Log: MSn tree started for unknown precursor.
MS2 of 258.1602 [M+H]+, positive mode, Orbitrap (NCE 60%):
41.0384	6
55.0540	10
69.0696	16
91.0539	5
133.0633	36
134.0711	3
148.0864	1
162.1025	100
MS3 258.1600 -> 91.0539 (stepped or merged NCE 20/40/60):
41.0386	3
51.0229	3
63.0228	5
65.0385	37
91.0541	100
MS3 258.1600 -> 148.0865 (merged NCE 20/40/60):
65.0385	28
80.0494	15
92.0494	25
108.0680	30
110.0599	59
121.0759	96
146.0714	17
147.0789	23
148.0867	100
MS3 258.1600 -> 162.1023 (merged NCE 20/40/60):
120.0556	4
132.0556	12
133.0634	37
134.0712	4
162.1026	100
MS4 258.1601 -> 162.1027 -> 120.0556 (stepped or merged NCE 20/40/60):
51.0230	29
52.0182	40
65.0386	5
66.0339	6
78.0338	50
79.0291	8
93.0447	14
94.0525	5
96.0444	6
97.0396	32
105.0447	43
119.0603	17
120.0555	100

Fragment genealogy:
C15H20N3O+ -(C7H10O)-> C8H10N3+
C15H20N3O+ -(C6H8O)-> C9H12N3+ -(C3H6)-> C6H6N3+
- Formula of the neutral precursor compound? C15H19N3O
- Output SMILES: CC(C(=O)N1c2ccncc2N2CCC1C2)C1CC1
- Give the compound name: 2-cyclopropyl-1-{1,4,8-triazatricyclo[7.2.1.0,2,7]dodeca-2,4,6-trien-8-yl}propan-1-one
